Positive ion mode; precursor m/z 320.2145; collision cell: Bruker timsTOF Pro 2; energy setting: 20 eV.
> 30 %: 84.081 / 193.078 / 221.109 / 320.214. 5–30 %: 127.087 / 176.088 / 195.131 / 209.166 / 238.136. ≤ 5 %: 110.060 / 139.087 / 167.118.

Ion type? [M+H]+. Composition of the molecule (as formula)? C18H26FN3O. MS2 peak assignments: 238.136 C12H17FN3O+, 221.109 C12H14FN2O+, 209.166 C12H21N2O+, 193.078 C10H10FN2O+, 84.081 C5H10N+. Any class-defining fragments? 84.081 = tetrahydropyridinium (piperidine type). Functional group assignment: aniline nitrogen, urea, benzene ring, piperidine, aryl fluoride. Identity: N-[(1-ethylcyclopropyl)methyl]-4-[(2-fluorophenyl)amino]piperidine-1-carboxamide. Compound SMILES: CCC1(CNC(=O)N2CCC(Nc3ccccc3F)CC2)CC1.
